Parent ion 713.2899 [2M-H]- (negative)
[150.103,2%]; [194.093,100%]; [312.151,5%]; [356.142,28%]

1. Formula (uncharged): C19H20FN3O3
2. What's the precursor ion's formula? C38H39F2N6O6-
3. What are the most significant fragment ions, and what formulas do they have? 194.093 C9H12N3O2-
4. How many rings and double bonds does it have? 11
5. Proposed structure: O=C(O)c1cn[nH]c1C1CCCCN1C(=O)CC=Cc1cccc(F)c1
6. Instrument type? Bruker timsTOF Pro 2
7. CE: 40 eV
8. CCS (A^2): 260.7
